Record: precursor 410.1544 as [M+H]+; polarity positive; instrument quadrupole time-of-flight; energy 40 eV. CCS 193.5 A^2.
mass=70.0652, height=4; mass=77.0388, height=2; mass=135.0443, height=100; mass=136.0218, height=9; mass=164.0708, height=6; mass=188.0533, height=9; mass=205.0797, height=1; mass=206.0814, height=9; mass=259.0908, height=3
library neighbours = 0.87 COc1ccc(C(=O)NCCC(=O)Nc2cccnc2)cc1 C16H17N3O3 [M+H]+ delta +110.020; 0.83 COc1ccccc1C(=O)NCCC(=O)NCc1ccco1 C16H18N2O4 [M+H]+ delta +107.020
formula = C22H23N3O3S
groups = amide, methoxy, benzene ring, pyrrolidine, thiazole
smiles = COc1ccccc1C(=O)NCCC(=O)N1CCCC1c1nc2ccccc2s1
